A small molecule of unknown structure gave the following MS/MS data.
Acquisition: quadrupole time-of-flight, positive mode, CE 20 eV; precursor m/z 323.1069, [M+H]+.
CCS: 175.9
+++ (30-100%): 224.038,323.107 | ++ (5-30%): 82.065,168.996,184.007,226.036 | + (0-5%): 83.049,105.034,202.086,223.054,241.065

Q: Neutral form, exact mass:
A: 322.0987
Q: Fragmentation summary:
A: 224.038 C10H10NO3S+; 184.007 C7H6NO3S+; 168.996 C7H5O3S+
Q: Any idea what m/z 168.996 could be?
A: C7H5O3S+
Q: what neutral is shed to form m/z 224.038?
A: C5H9NO
Q: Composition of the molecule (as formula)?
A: C15H18N2O4S
Q: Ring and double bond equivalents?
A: 8
Q: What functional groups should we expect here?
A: amide, sulfonamide, benzene ring, morpholine
Q: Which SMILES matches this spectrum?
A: C=CCNS(=O)(=O)c1cccc(C(=O)N2C3COCC2C3)c1
